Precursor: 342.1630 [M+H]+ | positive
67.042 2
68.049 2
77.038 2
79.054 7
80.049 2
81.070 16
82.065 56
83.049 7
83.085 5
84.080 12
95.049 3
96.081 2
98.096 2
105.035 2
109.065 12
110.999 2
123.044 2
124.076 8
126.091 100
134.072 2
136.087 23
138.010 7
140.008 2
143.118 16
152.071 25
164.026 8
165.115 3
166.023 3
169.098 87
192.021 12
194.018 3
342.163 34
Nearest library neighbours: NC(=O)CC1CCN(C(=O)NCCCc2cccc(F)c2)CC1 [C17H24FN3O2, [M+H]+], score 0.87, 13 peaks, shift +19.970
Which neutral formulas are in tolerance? C13H22F3N3O4 (-1.5 ppm), C16H21F2N3O3 (+1.8 ppm), C15H26ClF2NO3 (-3.5 ppm), C22H19N3O (+8.5 ppm), C14H29FNO3PS (-9.5 ppm); 44 CHNOPSFCl formulas within 10 ppm
Which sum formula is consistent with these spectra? C16H21F2N3O3
Interpreted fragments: 169.098 C8H13N2O2+; 152.071 C8H10NO2+; 136.087 C7H10N3+; 126.091 C7H12NO+; 82.065 C5H8N+
Write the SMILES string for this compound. NC(=O)CC1CCN(C(=O)NCCOc2ccc(F)cc2F)CC1
MS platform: Bruker timsTOF Pro 2
Energy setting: 20/40/60 eV combined
Collision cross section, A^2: 179.0
